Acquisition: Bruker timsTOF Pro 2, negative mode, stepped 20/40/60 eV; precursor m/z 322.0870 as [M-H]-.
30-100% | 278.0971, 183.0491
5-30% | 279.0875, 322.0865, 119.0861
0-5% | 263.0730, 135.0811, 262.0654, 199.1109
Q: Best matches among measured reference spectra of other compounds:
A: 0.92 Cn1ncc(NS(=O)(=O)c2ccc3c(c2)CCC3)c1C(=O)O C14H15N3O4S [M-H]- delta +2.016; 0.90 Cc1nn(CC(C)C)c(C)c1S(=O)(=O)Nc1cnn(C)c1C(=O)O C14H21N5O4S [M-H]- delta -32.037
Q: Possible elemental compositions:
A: C8H16F3N3O7 (+0.7 ppm), C14H17N3O4S (+0.9 ppm), C8H17ClF3N5O3 (-9.1 ppm); 64 CHNOPSFCl formulas within 10 ppm
Q: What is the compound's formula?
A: C14H17N3O4S
Q: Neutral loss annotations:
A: CO2 (carbon dioxide) to 278.0971
Q: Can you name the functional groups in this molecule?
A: carboxylic acid, sulfonamide, benzene ring, pyrazole
Q: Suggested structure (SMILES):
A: CC(C)c1cccc(S(=O)(=O)Nc2cnn(C)c2C(=O)O)c1
